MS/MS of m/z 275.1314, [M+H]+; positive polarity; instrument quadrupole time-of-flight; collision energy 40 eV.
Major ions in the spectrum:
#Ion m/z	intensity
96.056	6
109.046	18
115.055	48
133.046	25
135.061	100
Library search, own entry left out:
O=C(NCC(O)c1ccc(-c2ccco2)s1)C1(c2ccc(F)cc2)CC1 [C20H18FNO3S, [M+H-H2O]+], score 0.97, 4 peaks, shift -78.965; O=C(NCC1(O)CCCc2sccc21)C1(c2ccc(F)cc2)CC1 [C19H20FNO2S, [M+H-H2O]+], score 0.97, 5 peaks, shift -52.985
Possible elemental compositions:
C13H22O4S (+0.9 ppm), C12H20FN2O2P (-1.9 ppm), C14H15FN4O (+4.1 ppm), C10H21ClF2N2O2 (-6.7 ppm), C13H19FO5 (+9.0 ppm); 20 CHNOPSFCl formulas within 10 ppm
Molecular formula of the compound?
C14H15FN4O
If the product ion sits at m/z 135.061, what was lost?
C5H8N4O
Connectivity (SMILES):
CC(NC(=O)C1(c2ccccc2F)CC1)c1nc[nH]n1
Best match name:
1-(2-fluorophenyl)-N-[1-(1H-1,2,4-triazol-3-yl)ethyl]cyclopropane-1-carboxamide
